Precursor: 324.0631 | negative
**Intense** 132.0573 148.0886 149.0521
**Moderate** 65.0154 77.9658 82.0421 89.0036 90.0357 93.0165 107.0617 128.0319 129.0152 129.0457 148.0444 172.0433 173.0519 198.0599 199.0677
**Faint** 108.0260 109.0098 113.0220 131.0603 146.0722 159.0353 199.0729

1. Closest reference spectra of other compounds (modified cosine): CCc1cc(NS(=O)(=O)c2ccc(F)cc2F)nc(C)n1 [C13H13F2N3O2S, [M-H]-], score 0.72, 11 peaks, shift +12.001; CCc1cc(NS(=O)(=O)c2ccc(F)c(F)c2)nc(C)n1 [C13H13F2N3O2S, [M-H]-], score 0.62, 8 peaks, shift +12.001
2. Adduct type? [M-H]-
3. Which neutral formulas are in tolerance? C9H16F4NO5P (+0.5 ppm), C14H13F2N3O2S (+2.2 ppm), C13H18ClF2NO2S (-3.4 ppm), C16H12ClN5O (-8.2 ppm); 75 CHNOPSFCl formulas within 10 ppm
4. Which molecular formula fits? C14H13F2N3O2S
5. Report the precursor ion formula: C14H12F2N3O2S-
6. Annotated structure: Cc1nc(NS(=O)(=O)c2cc(F)ccc2F)cc(C2CC2)n1
7. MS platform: Bruker timsTOF Pro 2
8. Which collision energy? 60 eV
9. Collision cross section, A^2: 171.3
